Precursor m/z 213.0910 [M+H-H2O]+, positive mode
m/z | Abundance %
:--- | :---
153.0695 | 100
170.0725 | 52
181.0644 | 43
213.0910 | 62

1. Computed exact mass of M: 230.0943
2. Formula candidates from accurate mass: C14H14O3 (0.0 ppm), C7H14N6OS (-3.0 ppm), C9H15ClN4O (+3.7 ppm); 9 CHNOPSFCl formulas within 5 ppm
3. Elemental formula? C14H14O3
4. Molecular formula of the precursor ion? C14H13O2+
5. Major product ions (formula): 181.0644 C13H9O+; 170.0725 C12H10O+; 153.0695 C12H9+
6. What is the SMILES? COC1=CC(=O)OC(C=Cc2ccccc2)C1
7. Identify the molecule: Kawain
8. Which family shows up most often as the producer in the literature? Piperaceae
9. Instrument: Orbitrap ID-X
10. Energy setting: NCE 30%
